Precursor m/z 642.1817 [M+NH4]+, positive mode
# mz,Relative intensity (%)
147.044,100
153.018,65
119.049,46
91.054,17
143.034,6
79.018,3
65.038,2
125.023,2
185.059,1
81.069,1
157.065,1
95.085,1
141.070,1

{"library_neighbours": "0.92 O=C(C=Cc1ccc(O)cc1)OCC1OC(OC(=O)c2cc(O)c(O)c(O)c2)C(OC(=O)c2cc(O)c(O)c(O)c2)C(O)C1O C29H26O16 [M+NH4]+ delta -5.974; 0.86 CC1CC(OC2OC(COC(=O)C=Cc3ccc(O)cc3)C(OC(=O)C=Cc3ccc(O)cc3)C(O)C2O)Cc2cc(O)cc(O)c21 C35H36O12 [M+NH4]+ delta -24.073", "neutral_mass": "624.1479", "formula": "C31H28O14", "precursor_ion": "C31H32NO14+", "fragments": "153.018 C7H5O4+, 147.044 C9H7O2+, 143.034 C6H7O4+, 119.049 C8H7O+, 91.054 C7H7+", "diagnostic_ions": "147.044 = coumaroyl acylium, 91.054 = benzyl/tropylium", "class": "Phenylpropanoids and polyketides > Tannins", "groups": "ester, phenol, alcohol, glycoside, benzene ring", "smiles": "O=C(C=Cc1ccc(O)cc1)OCC1OC(OC(=O)c2cc(O)c(O)c(O)c2)C(OC(=O)C=Cc2ccc(O)cc2)C(O)C1O", "instrument": "Orbitrap ID-X", "collision_energy": "NCE 60"}
